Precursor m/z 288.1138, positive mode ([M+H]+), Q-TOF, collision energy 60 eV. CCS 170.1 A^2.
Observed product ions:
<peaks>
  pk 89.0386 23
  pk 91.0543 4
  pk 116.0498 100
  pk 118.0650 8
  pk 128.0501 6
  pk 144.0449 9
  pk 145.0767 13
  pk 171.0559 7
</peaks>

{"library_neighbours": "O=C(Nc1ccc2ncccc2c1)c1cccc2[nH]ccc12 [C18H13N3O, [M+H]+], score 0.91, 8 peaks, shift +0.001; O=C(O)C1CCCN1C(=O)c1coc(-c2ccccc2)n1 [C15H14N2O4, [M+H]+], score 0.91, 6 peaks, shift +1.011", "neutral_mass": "287.1059", "candidate_formulas": "C8H22N3O4PS (-1.2 ppm), C18H13N3O (+2.3 ppm), C8H11F2N9O (+3.7 ppm), C9H19ClFN3O4 (+6.0 ppm); 32 CHNOPSFCl formulas within 10 ppm", "formula": "C18H13N3O", "rdbe": "14", "groups": "amide; benzene ring; pyridine; indole", "smiles": "c1cccc2cc(NC(=O)c3cccc4[nH]ccc34)cnc12"}
